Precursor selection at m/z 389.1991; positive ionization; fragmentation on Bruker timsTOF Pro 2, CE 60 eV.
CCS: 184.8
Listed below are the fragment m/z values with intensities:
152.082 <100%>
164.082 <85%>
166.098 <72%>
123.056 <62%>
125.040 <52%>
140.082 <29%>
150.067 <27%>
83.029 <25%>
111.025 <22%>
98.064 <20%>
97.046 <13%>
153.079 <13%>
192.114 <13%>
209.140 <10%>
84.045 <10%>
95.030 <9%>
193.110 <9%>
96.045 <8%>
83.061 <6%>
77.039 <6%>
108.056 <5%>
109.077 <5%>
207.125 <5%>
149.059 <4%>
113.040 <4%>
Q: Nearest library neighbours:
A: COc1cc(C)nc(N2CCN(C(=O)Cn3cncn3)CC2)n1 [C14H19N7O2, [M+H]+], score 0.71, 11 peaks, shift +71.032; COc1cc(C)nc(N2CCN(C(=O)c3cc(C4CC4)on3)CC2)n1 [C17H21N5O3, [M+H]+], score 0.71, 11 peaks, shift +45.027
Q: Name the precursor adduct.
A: [M+H]+
Q: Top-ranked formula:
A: C20H25FN4O3
Q: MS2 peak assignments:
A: 166.098 C8H12N3O+, 164.082 C8H10N3O+, 152.082 C7H10N3O+
Q: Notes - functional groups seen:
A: amide; methoxy; benzene ring; piperazine; pyrimidine; aryl fluoride
Q: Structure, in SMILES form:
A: CCC(Oc1ccccc1F)C(=O)N1CCN(c2nc(C)cc(OC)n2)CC1
